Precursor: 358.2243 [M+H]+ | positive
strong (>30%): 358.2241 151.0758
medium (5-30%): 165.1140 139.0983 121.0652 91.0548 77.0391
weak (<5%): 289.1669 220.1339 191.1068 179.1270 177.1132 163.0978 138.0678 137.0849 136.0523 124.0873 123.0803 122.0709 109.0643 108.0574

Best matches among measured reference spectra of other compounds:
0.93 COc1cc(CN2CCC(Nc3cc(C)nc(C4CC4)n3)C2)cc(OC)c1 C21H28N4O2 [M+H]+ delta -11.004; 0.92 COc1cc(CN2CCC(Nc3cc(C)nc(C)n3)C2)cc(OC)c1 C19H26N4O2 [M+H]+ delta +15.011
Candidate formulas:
C19H27N5O2 (+1.5 ppm), C15H32FNO7 (+2.1 ppm), C18H32ClN3O2 (-3.6 ppm); 30 CHNOPSFCl formulas within 10 ppm
Elemental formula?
C19H27N5O2
For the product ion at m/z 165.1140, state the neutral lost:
C11H15NO2
Compound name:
N4-{1-[(3,5-dimethoxyphenyl)methyl]pyrrolidin-3-yl}-N2,N2-dimethylpyrimidine-2,4-diamine
Q: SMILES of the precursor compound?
COc1cc(CN2CCC(Nc3ccnc(N(C)C)n3)C2)cc(OC)c1
Instrument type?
Bruker timsTOF Pro 2
Energy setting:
stepped 20/40/60 eV
Collision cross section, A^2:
194.0
